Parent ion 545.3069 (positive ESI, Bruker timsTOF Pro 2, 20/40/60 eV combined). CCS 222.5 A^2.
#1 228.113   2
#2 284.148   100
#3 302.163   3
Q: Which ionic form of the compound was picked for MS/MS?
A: [2M+Na]+
Q: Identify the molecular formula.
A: C13H19N5O
Q: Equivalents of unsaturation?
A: 7
Q: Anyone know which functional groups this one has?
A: methoxy, pyrrolidine
Q: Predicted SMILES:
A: COCC1(C)CCN(c2ccc3nc(C)nn3n2)C1
